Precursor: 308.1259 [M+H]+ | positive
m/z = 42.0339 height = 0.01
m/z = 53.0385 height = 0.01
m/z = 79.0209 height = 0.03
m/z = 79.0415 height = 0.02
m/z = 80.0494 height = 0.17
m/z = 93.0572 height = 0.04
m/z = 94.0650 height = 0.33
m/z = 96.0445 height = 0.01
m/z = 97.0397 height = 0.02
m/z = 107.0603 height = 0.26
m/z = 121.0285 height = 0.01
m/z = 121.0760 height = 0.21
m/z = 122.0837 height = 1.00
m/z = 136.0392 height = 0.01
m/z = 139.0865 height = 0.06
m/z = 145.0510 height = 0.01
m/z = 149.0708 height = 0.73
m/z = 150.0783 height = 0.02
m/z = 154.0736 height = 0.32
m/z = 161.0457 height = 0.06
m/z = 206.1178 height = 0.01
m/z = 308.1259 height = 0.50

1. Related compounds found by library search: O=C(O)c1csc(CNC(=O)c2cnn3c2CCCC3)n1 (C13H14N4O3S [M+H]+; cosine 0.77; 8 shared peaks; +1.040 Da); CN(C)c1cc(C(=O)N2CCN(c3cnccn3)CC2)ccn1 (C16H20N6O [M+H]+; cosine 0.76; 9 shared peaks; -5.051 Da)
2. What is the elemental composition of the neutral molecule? C15H13N7O
3. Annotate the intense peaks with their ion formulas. 122.0837 C7H10N2+, 121.0760 C7H9N2+, 107.0603 C6H7N2+, 80.0494 C5H6N+
4. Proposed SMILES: CN(C)c1cc(-c2nc(-c3cnc4cnccn34)no2)ccn1
5. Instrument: Orbitrap ID-X
6. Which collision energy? merged NCE 20/30/60
